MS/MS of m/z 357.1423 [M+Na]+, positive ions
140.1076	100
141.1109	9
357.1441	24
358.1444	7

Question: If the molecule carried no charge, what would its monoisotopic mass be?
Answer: 334.1529
Question: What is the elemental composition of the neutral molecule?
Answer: C17H22N2O5
Question: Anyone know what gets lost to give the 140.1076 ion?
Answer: C9H8NNaO4
Question: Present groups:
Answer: ester; lactam; methoxy; carbamate; benzene ring
Question: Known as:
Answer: 2-(2-oxoazepan-1-yl)ethyl 3-[(methoxycarbonyl)amino]benzoate
Question: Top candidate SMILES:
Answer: C1(=O)CCCCCN1CCOC(=O)c1cccc(NC(=O)OC)c1
Question: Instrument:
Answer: Bruker timsTOF Pro 2
Question: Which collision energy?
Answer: 20 eV
Question: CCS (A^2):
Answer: 177.9
